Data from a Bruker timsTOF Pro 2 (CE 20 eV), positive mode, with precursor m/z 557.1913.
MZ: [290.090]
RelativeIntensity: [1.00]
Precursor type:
[2M+Na]+
Neutral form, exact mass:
267.1008
Molecular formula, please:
C15H13N3O2
Which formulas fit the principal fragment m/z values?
290.090 C15H13N3NaO2+
